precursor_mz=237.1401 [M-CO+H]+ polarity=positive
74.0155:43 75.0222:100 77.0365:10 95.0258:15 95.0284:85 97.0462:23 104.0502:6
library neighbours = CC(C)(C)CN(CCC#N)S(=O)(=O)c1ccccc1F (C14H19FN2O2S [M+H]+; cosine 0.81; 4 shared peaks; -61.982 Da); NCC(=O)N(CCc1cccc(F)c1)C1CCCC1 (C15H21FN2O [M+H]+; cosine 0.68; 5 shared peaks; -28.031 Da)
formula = C14H17FN2O2
fragments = 97.0462 C6H6F+, 95.0284 C6H4F+, 75.0222 C6H3+, 74.0155 C6H2+
smiles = C(Oc1ccc(F)cc1)C(=O)N(CC)CC(C)C#N
instrument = Bruker timsTOF Pro 2
collision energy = 60 eV
ccs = 151.9
